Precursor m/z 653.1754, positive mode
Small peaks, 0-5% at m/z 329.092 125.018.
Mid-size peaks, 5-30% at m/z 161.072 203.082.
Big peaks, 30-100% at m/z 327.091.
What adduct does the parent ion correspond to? [2M+H]+. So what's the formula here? C16H14N4O2S. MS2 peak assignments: 161.072 C9H9N2O+. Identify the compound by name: 4,6-dimethyl-2-oxo-5-{2-[3-(thiophen-3-yl)-1,2,4-oxadiazol-5-yl]ethyl}-1,2-dihydropyridine-3-carbonitrile. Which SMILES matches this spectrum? Cc1[nH]c(=O)c(C#N)c(C)c1CCc1nc(-c2ccsc2)no1. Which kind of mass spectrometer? Bruker timsTOF Pro 2. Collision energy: 40 eV. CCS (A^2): 238.9.
